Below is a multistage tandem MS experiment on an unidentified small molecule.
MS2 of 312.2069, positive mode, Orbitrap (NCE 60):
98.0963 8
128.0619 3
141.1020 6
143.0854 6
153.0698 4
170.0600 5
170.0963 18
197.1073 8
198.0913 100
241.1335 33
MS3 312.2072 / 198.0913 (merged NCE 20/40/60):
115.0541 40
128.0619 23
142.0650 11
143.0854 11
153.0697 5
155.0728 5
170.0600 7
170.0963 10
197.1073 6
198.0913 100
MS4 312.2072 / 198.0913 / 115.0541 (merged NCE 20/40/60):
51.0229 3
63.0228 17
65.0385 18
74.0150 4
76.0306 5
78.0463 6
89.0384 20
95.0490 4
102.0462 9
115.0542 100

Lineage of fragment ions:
C19H26N3O+, minus C6H14N2 gives C13H12NO+
{"adduct": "[M+H]+", "formula": "C19H25N3O", "smiles": "CCn1cc(-c2ccccc2)cc1C(=O)NCCN1CCCC1", "name": "1-ETHYL-4-PHENYL-N-[2-(PYRROLIDIN-1-YL)ETHYL]-1H-PYRROLE-2-CARBOXAMIDE"}
